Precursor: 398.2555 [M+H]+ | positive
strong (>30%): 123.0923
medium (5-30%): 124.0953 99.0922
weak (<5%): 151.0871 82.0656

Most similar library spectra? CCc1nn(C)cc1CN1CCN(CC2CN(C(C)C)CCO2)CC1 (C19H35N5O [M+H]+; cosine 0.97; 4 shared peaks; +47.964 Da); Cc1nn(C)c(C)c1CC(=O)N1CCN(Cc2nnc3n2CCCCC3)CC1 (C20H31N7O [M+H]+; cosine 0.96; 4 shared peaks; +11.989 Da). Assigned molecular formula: C22H31N5O2. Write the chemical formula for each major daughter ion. 123.0923 C7H11N2+, 99.0922 C5H11N2+. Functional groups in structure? amide; tertiary amine; benzene ring; piperazine; pyrazole. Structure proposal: Cc1cccc(NC(=O)CN2CCN(C(=O)Cc3c(C)nn(C)c3C)CC2)c1C. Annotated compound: N-(2,3-dimethylphenyl)-2-{4-[2-(1,3,5-trimethyl-1H-pyrazol-4-yl)acetyl]piperazin-1-yl}acetamide. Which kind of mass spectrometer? Bruker timsTOF Pro 2. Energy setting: 60 eV. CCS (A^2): 198.0.
